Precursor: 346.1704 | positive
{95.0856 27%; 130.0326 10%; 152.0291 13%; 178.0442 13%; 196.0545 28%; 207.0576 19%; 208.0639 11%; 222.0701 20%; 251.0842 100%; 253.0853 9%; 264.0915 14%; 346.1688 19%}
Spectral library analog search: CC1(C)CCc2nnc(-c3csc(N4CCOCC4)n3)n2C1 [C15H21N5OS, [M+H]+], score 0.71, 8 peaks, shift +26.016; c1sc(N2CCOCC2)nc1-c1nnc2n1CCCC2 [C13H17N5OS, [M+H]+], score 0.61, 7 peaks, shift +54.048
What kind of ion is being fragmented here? [M+H]+
Proposed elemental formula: C17H23N5OS
Proposed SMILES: C1C2CCCC(Cc3nnc(-c4csc(N5CCOCC5)n4)n31)C2
Annotated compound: 4-[2-(morpholin-4-yl)-1,3-thiazol-4-yl]-3,5,6-triazatricyclo[7.3.1.0,3,7]trideca-4,6-diene
Instrument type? Bruker timsTOF Pro 2
Collision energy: 60 eV
Collision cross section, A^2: 182.7
